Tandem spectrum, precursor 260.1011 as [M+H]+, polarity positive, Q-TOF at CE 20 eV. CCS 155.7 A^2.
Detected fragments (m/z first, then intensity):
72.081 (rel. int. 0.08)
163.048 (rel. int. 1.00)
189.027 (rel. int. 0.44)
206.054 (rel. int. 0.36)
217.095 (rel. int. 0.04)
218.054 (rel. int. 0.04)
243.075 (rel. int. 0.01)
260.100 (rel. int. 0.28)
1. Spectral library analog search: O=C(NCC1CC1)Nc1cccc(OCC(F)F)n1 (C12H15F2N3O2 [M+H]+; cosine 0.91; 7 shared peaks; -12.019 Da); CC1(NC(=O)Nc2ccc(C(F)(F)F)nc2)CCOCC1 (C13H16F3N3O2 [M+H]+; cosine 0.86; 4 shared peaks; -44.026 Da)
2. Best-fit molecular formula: C11H12F3N3O
3. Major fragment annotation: 218.054 C8H7F3N3O+, 206.054 C7H7F3N3O+, 189.027 C7H4F3N2O+, 163.048 C6H6F3N2+, 72.081 C4H10N+
4. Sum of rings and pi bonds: 6
5. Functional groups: urea, pyridine, trifluoromethyl
6. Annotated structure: O=C(NCC1CC1)Nc1cc(C(F)(F)F)ccn1
